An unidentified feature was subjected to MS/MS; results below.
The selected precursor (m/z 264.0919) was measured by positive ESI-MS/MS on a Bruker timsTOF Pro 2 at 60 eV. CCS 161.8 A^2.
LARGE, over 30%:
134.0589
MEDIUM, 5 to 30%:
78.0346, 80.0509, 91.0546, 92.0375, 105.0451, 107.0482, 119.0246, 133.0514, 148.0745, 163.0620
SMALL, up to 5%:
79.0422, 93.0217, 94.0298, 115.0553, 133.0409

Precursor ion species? [M+H]+
What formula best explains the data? C11H13N5OS
Which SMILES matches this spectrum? Cn1nnc2cc(C(=O)N3CCSCC3)cnc21
